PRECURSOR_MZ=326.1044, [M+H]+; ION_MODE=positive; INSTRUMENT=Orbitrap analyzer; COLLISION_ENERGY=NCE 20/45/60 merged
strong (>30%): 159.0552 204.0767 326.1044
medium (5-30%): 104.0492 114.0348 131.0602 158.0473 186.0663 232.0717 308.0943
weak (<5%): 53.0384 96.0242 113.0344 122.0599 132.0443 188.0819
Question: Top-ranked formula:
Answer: C16H12FN5O2
Question: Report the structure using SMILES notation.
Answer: Cc1cc(Oc2cncnc2)cc(C(=O)Nc2ccc(F)cn2)n1
Question: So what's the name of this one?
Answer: Auglurant
